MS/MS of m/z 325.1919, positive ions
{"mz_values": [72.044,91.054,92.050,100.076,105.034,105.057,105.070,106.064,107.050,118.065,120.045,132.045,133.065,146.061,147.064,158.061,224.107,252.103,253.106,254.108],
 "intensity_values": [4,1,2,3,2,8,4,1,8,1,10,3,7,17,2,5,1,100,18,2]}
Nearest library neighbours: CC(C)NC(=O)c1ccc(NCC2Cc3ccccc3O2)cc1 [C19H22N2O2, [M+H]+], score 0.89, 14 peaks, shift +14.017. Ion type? [M+H]+. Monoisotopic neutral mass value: 324.1838. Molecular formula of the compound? C20H24N2O2. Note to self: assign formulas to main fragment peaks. 252.103 C16H14NO2+; 158.061 C10H8NO+; 146.061 C9H8NO+; 133.065 C9H9O+; 120.045 C7H6NO+; 107.050 C7H7O+; 105.057 C7H7N+; 72.044 C3H6NO+. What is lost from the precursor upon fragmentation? C4H11N (diethylamine) to 252.103. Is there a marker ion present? 105.034 = benzoyl. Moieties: amide; aniline nitrogen; benzene ring. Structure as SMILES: CCN(CC)C(=O)c1ccc(NCC2Cc3ccccc3O2)cc1. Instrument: Bruker timsTOF Pro 2. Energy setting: 40 eV. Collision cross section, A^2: 184.2.
